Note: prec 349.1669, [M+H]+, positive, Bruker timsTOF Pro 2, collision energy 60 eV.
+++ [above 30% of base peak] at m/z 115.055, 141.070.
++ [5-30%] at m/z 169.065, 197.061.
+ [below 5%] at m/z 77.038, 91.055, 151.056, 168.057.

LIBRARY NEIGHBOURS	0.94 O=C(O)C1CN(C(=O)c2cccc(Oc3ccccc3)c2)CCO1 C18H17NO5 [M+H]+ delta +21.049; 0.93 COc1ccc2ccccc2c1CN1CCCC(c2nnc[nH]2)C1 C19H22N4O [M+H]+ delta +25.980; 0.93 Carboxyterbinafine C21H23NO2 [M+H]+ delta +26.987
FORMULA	C20H20N4O2
FRAGMENTS	197.061 C13H9O2+, 169.065 C12H9O+, 141.070 C11H9+
SMILES	CCc1nnc2n1CCN(C(=O)c1cccc(Oc3ccccc3)c1)C2
